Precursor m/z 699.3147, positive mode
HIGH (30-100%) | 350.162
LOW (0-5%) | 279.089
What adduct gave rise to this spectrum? [2M+H]+
From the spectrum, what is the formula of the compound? C19H19N5O2
Main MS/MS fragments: 350.162 C19H20N5O2+
Structure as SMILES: Cc1ccc(C(=O)NCC2CC2)cc1NC(=O)c1cn2cccnc2n1
MS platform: Bruker timsTOF Pro 2
Energy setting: 20 eV
CCS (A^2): 258.5
